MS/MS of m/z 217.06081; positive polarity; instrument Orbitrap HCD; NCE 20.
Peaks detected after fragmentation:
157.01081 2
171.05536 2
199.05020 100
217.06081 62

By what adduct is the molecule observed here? [M+H]+. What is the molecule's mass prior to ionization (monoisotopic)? 216.0535. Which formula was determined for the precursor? C11H9N2O3+. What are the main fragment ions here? 199.05020 C11H7N2O2+. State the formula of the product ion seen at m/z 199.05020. C11H7N2O2+. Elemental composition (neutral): C11H8N2O3. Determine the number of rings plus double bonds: 9. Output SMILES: O=C(O)c1ccc(-c2cccnc2)[nH]c1=O.
